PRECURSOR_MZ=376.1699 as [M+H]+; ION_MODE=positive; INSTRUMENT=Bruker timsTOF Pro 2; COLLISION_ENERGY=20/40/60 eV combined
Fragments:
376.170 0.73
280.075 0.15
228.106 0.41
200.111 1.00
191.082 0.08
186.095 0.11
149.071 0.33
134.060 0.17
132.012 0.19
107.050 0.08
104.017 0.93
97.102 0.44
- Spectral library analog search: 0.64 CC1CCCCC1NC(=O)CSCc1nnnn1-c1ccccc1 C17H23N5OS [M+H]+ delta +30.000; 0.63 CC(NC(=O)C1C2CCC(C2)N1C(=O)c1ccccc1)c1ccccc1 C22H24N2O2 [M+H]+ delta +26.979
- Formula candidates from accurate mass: C12H25N9OS2 (+0.7 ppm), C19H25N3O3S (+2.6 ppm), C16H29N3O3S2 (-6.4 ppm); 80 CHNOPSFCl formulas within 10 ppm
- Which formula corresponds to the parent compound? C19H25N3O3S
- Peak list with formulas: 280.075 C12H14N3O3S+, 200.111 C10H18NOS+, 191.082 C10H11N2O2+, 186.095 C9H16NOS+, 149.071 C8H9N2O+, 107.050 C7H7O+, 104.017 C3H6NOS+, 97.102 C7H13+
- Identify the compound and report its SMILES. n1c(-c2cccc(OC)c2)noc1CSCC(=O)NC1CCCCC1C
